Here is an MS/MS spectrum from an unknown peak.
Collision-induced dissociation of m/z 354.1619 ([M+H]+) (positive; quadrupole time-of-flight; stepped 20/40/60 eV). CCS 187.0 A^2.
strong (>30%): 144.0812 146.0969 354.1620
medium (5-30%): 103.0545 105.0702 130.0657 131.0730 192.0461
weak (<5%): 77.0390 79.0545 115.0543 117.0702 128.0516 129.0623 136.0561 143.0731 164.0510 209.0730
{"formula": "C20H20FN3O2", "smiles": "C1(NC(=O)c2cc3c(cc2F)NC(=O)CC3)CN(C)Cc2ccccc21"}
